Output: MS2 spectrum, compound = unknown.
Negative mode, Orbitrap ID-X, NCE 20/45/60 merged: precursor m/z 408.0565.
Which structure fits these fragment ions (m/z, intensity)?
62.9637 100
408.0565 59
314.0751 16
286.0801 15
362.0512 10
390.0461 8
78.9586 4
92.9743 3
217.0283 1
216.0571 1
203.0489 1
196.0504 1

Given [M-H]-, one obtains M = 408.0565 + 1.0073 = 409.0638 Da.
113 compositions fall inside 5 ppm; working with C14H15F3N3O6P (-3.1 ppm; RDBE 8).
Peak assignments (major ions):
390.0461 C14H12F3N3O5P-, loss of water (H2O)
362.0512 C13H12F3N3O4P-, loss of CH2O2
314.0751 C13H11F3N3O3-, loss of CH3O3P
286.0801 C12H11F3N3O2-, loss of C2H3O4P
92.9743 CH2O3P-, loss of C13H12F3N3O3
78.9586 O3P-, loss of C14H14F3N3O3; metaphosphate
62.9637 O2P-, loss of C14H14F3N3O4
Substructure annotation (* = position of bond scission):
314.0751 *n1c(=O)c(=O)[nH]c2cc(C(F)(F)F)c(N3CCOCC3)cc21
92.9743 *CP(=O)(O)O
78.9586 *P(=O)(O)O
Is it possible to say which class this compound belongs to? Benzodiazines
Best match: Fanapanel (C14H15F3N3O6P), SMILES O=P(O)(O)Cn1c(=O)c(=O)[nH]c2cc(C(F)(F)F)c(N3CCOCC3)cc21
